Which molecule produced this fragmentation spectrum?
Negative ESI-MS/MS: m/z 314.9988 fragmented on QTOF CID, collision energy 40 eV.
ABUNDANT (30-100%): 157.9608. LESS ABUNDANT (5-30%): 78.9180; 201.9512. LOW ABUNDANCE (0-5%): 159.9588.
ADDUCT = [M-H]-
NEUTRAL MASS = 316.0059
PRECURSOR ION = C11H12BrN2O4-
FRAGMENTS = 157.9608 C5H5BrN-, 78.9180 Br-
FORMULA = C11H13BrN2O4
SMILES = Cn1cc(Br)cc1C(=O)N1CCOCC1C(=O)O
